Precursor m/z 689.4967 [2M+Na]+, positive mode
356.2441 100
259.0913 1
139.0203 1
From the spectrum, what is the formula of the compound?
C18H31N5O
Instrument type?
Bruker timsTOF Pro 2
Collision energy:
20/40/60 eV combined
CCS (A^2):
265.9
